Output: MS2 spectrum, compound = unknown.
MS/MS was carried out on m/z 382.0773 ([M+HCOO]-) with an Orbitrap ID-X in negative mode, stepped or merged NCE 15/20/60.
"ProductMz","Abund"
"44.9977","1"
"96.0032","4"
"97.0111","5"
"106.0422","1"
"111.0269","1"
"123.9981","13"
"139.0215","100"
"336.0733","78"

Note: [M+HCOO]- assumed; M = 382.0773 - 44.9982 = 337.0791 Da.
40 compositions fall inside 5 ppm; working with C16H19NO3S2 (-4.6 ppm; RDBE 8).
Main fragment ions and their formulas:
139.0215 C7H7OS-, loss of C10H13NO4S
123.9981 C6H4OS-, loss of C11H16NO4S
97.0111 C5H5S-, loss of C12H15NO5S
96.0032 C5H4S-, loss of C12H16NO5S
Best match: CC(=O)c1ccc(CCNS(=O)(=O)Cc2cccc(C)c2)s1 [C16H19NO3S2]
